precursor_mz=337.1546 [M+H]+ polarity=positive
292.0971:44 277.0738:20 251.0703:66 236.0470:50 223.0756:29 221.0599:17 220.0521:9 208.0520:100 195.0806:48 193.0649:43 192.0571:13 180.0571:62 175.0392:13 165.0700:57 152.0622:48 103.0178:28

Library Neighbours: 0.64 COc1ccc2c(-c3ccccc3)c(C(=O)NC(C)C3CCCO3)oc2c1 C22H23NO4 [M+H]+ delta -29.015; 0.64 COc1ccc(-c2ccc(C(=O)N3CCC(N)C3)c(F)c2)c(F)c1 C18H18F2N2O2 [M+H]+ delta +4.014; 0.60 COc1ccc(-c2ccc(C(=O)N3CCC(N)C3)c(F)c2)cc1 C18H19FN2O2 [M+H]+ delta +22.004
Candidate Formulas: C20H20N2O3 (-0.2 ppm), C17H21FN2O4 (-3.6 ppm), C15H29ClN2S2 (+3.7 ppm), C9H22F2N4O7 (+5.0 ppm); 26 CHNOPSFCl formulas within 5 ppm
Formula: C20H20N2O3
Neutral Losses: C2H7N (dimethylamine or ethylamine) to 292.0971
Smiles: COc1ccc2occ(C(=O)c3ccc(N=C(C)N(C)C)cc3)c2c1
Instrument: Orbitrap ID-X
Collision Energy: NCE 60%
